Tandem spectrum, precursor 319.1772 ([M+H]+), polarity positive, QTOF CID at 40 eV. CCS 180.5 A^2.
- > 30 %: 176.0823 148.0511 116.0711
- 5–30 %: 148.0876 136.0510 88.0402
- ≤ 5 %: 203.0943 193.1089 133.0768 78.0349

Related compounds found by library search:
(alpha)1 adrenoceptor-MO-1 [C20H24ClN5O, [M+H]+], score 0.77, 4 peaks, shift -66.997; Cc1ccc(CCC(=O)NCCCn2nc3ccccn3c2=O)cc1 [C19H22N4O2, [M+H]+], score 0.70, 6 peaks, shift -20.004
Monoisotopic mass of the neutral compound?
318.1692
Formula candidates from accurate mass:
C9H22N10OS (+0.1 ppm), C11H25F3N4OS (-0.6 ppm), C16H22N4O3 (+2.3 ppm), C13H26ClF3N2O (+4.2 ppm), C11H22F4N4O2 (+6.4 ppm); 24 CHNOPSFCl formulas within 10 ppm
What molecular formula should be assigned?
C16H22N4O3
Anyone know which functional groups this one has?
amide; pyridine
Canonical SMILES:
O=C(COC1CCCC1)NCCCn1nc2ccccn2c1=O
